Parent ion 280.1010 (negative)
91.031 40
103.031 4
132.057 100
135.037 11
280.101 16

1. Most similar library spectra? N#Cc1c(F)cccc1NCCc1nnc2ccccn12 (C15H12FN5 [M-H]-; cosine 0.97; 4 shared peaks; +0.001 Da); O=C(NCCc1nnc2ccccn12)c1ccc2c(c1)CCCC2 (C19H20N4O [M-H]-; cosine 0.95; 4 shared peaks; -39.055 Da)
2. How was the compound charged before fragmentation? [M-H]-
3. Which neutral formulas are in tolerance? C15H12FN5 (+2.1 ppm), C9H14F3N5O2 (-6.0 ppm), C11H21Cl2N3O (+7.5 ppm); 22 CHNOPSFCl formulas within 10 ppm
4. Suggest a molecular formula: C15H12FN5
5. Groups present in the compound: aniline nitrogen; nitrile; benzene ring; pyridine; aryl fluoride
6. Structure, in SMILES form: N#Cc1ccc(NCCc2nnc3ccccn23)c(F)c1
7. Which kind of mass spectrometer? Bruker timsTOF Pro 2
8. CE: 20/40/60 eV combined
9. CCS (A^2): 163.3
